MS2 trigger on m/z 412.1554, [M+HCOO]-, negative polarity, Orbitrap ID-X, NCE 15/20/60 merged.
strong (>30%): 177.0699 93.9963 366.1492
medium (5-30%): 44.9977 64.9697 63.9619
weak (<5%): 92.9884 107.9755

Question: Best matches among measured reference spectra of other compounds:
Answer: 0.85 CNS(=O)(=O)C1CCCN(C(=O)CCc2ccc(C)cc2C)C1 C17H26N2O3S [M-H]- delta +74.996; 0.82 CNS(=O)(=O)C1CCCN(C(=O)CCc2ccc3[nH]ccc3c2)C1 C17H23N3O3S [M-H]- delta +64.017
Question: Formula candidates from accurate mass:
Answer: C17H25N3O4S (+1.7 ppm), C15H27F2N3OS2 (+2.3 ppm), C20H21F4NO (+3.5 ppm), C13H24F2N5O3P (-3.5 ppm); 33 CHNOPSFCl formulas within 5 ppm
Question: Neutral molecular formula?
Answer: C17H25N3O4S
Question: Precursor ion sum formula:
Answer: C18H26N3O6S-
Question: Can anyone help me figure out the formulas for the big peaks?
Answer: 366.1492 C17H24N3O4S-, 177.0699 C6H13N2O2S-, 93.9963 CH4NO2S-
Question: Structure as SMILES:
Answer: CNS(=O)(=O)C1CCN(C(=O)NC2COc3c(C)cccc3C2)CC1
